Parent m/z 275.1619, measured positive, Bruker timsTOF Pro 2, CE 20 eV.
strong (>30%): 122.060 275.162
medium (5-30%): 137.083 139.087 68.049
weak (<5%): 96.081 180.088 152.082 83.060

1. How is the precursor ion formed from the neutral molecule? [M+H]+
2. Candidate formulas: C13H18N6O (+1.5 ppm), C11H23N4O2P (-4.5 ppm), C17H22O3 (-8.3 ppm); 14 CHNOPSFCl formulas within 10 ppm
3. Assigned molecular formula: C13H18N6O
4. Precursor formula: C13H19N6O+
5. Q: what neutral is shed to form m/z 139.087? C6H8N4
6. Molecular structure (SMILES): Cc1ccc(C(=O)NC2CNCC2n2ccnn2)n1C
